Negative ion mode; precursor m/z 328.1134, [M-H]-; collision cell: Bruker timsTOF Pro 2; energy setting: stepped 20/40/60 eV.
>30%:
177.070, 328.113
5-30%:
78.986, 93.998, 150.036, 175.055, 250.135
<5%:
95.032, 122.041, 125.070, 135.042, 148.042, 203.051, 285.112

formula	C14H20FN3O3S
smiles	N1(S(C)(=O)=O)CCC(CNC(=O)NCc2ccc(F)cc2)C1
name	1-[(4-fluorophenyl)methyl]-3-[(1-methanesulfonylpyrrolidin-3-yl)methyl]urea
